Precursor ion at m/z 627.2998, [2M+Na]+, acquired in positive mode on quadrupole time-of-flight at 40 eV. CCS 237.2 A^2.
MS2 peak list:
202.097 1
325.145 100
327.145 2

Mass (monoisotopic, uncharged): 302.1543
What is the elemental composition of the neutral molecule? C16H19FN4O
Connectivity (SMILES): c1(NC(=O)N2CCCC2Cc2ccc(F)cc2)cnn(C)c1
